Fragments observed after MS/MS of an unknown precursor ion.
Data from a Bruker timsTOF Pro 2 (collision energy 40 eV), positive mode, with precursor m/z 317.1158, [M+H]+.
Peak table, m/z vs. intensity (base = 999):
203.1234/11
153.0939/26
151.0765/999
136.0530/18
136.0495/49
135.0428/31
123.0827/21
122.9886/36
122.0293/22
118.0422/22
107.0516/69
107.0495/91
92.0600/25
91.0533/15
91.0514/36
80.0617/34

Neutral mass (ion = [M+H]+): 317.1158 - 1.0073 = 316.1085 Da.
Mass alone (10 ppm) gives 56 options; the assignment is C13H20N2O5S, error -2.4 ppm, RDBE 5.
Top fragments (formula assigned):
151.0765 C9H11O2+, loss of C4H10N2O3S
135.0428 C8H7O2+, loss of C5H14N2O3S
107.0495 C7H7O+, loss of C6H14N2O4S; hydroxybenzyl
80.0617 C6H8+, loss of C7H13N2O5S
Annotation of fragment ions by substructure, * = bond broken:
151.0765 *Cc1ccc(OC)c(OC)c1
135.0428 *c1ccc(OC)c(OC)c1
Match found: C13H20N2O5S / COc1ccc(CNC(=O)CN(C)S(C)(=O)=O)cc1OC
